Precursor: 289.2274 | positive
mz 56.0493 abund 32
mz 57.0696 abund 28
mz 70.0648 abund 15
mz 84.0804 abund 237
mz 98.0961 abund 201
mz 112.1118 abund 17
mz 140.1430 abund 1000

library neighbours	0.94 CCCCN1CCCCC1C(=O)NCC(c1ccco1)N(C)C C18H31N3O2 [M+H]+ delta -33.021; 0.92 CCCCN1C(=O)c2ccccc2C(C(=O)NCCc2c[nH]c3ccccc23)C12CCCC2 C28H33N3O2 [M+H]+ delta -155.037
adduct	[M+H]+
formula	C18H28N2O
rdbe	6
name	Levobupivacaine
smiles	C(CC)CN1CCCCC1C(=O)Nc1c(C)cccc1C
instrument	Orbitrap ID-X
collision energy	NCE 60
